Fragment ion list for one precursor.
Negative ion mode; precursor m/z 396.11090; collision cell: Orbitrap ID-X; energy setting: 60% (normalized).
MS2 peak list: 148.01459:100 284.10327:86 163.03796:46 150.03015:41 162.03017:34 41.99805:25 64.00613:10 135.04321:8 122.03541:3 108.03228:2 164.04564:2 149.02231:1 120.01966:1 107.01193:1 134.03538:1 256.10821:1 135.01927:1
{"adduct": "[M-H]-", "neutral_mass": "397.1193", "precursor_ion": "C21H19ClN3O3-", "formula": "C21H20ClN3O3", "rdbe": "13", "groups": "lactam; methoxy; urea; benzene ring; aryl chloride", "smiles": "C1(=O)NC2=C(C(=O)N(CCc3ccc(OC)cc3)C2)C(c2ccccc2Cl)N1"}
